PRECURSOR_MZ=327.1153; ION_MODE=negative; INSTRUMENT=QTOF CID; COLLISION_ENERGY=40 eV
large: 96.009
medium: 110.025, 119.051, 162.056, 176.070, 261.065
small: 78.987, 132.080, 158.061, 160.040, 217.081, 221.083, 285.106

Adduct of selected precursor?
[M-H]-
Determine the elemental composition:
C18H17FN2O3
Canonical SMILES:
C1(=O)C2C3C=CC(C3)C2C(=O)N1CC(=O)NCc1cccc(F)c1
